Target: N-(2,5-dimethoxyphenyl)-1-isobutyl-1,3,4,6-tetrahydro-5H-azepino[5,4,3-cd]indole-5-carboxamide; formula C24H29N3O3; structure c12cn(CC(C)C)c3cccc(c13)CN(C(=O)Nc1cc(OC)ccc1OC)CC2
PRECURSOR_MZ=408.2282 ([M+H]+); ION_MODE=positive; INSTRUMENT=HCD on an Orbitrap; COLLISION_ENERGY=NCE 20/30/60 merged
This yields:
| Mass | Relative intensity % |
| --- | --- |
| 255.1492 | 100 |
| 199.0863 | 28 |
| 144.0805 | 18 |
| 408.2282 | 14 |
| 229.1700 | 13 |
| 200.1432 | 12 |
| 57.0697 | 6 |
| 181.0758 | 6 |
| 156.0805 | 5 |
| 171.0915 | 5 |
| 212.1433 | 5 |
| 146.0961 | 4 |
| 184.0629 | 3 |
| 202.1588 | 3 |
| 173.1072 | 2 |
